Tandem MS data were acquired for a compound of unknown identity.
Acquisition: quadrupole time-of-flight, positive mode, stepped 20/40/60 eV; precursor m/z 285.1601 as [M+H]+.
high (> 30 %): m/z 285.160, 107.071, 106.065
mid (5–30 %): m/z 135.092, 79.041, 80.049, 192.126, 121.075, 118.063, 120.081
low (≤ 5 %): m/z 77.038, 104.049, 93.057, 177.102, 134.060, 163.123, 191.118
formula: C17H20N2O2
groups: amide, benzene ring, pyridine
smiles: CCC(NC(=O)C(C)Oc1ccccc1)c1ccncc1
name: 2-phenoxy-N-[1-(pyridin-4-yl)propyl]propanamide
